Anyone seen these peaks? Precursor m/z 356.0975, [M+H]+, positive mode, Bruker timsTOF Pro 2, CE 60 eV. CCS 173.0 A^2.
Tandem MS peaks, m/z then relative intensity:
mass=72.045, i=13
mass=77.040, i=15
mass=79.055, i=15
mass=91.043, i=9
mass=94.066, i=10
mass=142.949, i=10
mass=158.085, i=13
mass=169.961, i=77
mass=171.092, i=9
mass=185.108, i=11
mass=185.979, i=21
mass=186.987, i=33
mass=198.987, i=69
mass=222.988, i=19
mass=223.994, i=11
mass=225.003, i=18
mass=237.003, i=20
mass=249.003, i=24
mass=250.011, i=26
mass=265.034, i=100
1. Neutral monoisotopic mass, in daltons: 355.0895
2. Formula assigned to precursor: C15H23BrN3O2+
3. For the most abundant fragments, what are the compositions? 265.034 C12H14BrN2+; 250.011 C11H11BrN2+; 198.987 C7H8BrN2+; 186.987 C6H8BrN2+; 169.961 C6H5BrN+
4. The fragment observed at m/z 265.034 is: C12H14BrN2+
5. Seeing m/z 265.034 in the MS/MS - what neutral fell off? C3H9NO2
6. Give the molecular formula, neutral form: C15H22BrN3O2
7. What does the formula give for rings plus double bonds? 6
8. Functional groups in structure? amide; alcohol; aniline nitrogen; pyridine; piperidine; aryl bromide
9. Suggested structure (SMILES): Cc1cc(N2CCCC(O)(CC(=O)N(C)C)C2)ncc1Br
